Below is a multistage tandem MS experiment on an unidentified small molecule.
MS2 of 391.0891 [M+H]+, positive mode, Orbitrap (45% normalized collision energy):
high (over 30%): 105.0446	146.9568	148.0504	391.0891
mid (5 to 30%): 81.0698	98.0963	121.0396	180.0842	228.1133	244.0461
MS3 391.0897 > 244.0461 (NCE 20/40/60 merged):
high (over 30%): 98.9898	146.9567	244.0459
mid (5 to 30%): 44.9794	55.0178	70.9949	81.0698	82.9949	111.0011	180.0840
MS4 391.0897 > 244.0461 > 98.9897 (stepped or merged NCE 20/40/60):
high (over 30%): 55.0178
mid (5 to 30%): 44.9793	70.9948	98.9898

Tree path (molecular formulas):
C17H19N4O3S2+ -(C7H5N3O)-> C10H14NO2S2+
Formula	C17H18N4O3S2
Smiles	O=S(=O)(NC1(c2nc(-c3cccnc3)no2)CCCCC1)c1cccs1
